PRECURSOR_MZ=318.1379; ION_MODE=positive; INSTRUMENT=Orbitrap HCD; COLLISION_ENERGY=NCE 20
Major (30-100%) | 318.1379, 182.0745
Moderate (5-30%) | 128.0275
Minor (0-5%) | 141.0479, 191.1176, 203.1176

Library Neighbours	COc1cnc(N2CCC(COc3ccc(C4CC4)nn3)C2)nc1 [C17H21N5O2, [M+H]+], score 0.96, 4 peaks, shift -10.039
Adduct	[M+H]+
Neutral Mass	317.1310
Formula	C15H19N5OS
Precursor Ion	C15H20N5OS+
Smiles	Cc1nsc(N2CCC(COc3ccc(C4CC4)nn3)C2)n1
